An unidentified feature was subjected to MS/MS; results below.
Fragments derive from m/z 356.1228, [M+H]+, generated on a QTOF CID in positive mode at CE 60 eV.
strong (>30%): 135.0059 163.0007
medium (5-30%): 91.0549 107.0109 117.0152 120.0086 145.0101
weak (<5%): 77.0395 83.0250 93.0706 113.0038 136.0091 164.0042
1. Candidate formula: C16H16F3N3O3
2. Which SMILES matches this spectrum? Cc1noc(C23CCCC2CN(C(=O)c2ccoc2C(F)(F)F)C3)n1
